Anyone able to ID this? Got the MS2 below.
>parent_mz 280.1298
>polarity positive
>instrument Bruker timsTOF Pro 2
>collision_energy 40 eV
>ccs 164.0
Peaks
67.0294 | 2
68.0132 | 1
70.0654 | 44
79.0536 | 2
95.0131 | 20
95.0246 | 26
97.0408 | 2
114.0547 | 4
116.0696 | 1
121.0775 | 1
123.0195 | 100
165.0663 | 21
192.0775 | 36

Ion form [M+H]+; neutral M computed as 280.1298 - 1.0073 = 279.1225.
Q: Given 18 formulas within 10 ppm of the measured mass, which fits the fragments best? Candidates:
C13H17N3O4 +2.2 ppm, 100%
C11H22NO5P -3.7 ppm, 92%
C12H22ClNO4 -4.3 ppm, 90%
C11H14FN7O -6.7 ppm, 100%
C12H20F2NO2P +9.1 ppm, 62%
Rather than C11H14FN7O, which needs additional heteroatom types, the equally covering C13H17N3O4 is selected (+2.2 ppm, RDBE 7).
Identify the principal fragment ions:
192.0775 C9H10N3O2+, loss of C4H8O2
165.0663 C8H9N2O2+, loss of C5H9NO2
123.0195 C5H3N2O2+, loss of C8H15NO2
114.0547 C5H8NO2+, loss of C8H10N2O2
95.0246 C4H3N2O+, loss of C9H15NO3
95.0131 C5H3O2+, loss of C8H15N3O2
70.0654 C4H8N+, loss of C9H10N2O4; pyrrolinium (proline/pyrrolidine immonium)
Fragments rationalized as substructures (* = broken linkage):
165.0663 *C(=O)c1ccc(=O)n(CCC)n1
123.0195 *C(=O)c1ccc(=O)n(*)n1
114.0547 *N1CCCC1C(=O)O
95.0246 *c1ccc(=O)n(*)n1
All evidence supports C13H17N3O4 with the connectivity CCCn1nc(C(=O)N2CCCC2C(=O)O)ccc1=O.
